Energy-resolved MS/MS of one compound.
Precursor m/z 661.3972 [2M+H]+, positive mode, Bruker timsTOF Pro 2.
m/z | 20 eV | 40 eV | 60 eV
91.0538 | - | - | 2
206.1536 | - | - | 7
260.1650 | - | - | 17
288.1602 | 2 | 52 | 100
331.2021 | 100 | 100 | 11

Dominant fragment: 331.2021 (C19H27N2O3+) at low energy, 288.1602 (C17H22NO3+) at high energy.
Formula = C19H26N2O3
Name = 1-methyl-4-[3-(3-phenylpropoxy)pyrrolidine-1-carbonyl]pyrrolidin-2-one
Smiles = CN1CC(C(=O)N2CCC(OCCCc3ccccc3)C2)CC1=O
